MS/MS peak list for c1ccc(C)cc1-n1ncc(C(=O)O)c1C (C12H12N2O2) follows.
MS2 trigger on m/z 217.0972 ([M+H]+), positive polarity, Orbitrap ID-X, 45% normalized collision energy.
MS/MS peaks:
131.073 100
173.107 90
132.081 84
91.054 72
117.057 60
217.097 47
130.065 31
199.086 30
146.096 28
158.084 24
105.070 24
133.076 23
109.065 22
144.081 15
156.068 14
171.092 12
156.081 12
118.065 10
106.065 9
172.099 9
